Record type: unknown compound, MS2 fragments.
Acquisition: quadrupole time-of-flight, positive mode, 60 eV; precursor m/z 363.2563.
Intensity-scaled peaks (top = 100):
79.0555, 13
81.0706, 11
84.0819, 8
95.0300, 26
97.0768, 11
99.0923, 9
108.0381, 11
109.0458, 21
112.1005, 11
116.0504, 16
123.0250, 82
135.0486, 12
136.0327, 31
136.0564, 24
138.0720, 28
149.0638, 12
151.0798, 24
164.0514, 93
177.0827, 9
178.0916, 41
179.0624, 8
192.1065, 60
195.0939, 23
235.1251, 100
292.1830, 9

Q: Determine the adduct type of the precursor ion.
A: [M+H]+
Q: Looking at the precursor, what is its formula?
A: C20H32FN4O+
Q: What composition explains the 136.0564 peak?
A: C8H7FN+
Q: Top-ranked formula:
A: C20H31FN4O
Q: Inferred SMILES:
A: CCN1CCN(c2ccc(C(=O)N(C)C3CCC(N)CC3)cc2F)CC1
